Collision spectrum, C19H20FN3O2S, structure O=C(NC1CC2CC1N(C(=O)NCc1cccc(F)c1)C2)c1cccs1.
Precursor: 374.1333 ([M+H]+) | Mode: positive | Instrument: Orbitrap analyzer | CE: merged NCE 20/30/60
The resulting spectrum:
249.069=100 "C12H13N2O2S+"
110.990=82 "C5H3OS+"
96.080=80 "C6H10N+"
374.133=55 "C19H21FN3O2S+"
247.124=25 "C14H16FN2O+"
128.016=19 "C5H6NOS+"
79.054=15 "C6H7+"
109.044=9 "C7H6F+"
85.010=6 "C4H5S+"
94.065=5 "C6H8N+"
223.090=4 "C11H15N2OS+"
68.049=4 "C4H6N+"
67.054=4 "C5H7+"
139.086=2 "C7H11N2O+"
